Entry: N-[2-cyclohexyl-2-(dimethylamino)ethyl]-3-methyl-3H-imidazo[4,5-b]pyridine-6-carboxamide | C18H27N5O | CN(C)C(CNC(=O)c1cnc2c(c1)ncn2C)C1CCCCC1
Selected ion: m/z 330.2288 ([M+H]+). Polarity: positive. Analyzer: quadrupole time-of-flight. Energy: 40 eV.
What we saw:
tall (30-100%): 160.0513 | medium (5-30%): 177.0779,132.0563,109.1014 | short (0-5%): 134.0720,285.1718,67.0542
